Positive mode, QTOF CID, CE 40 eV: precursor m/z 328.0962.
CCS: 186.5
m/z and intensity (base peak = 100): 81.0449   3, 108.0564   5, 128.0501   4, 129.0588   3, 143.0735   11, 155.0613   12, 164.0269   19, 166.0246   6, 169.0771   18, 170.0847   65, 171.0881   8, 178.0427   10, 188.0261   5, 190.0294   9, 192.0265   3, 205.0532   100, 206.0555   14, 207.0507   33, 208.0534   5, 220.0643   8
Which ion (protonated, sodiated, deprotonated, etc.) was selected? [M+H]+. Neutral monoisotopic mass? 327.0887. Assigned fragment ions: 220.0643 C11H11ClN3+, 205.0532 C11H10ClN2+, 188.0261 C11H7ClN+, 170.0847 C11H10N2+, 108.0564 C5H6N3+. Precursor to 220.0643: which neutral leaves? C5H4N2O. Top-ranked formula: C16H14ClN5O. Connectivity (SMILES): Cn1ccc(C(NC(=O)c2ccnnc2)c2ccc(Cl)cc2)n1.
